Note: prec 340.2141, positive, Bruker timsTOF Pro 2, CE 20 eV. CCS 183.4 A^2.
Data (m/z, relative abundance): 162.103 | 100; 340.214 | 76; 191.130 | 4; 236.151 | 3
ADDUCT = [M+H]+
FORMULA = C19H25N5O
SMILES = CC(NC(=O)CNCC1CCCN1c1cccnn1)c1ccccc1
NAME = N-(1-phenylethyl)-2-({[1-(pyridazin-3-yl)pyrrolidin-2-yl]methyl}amino)acetamide
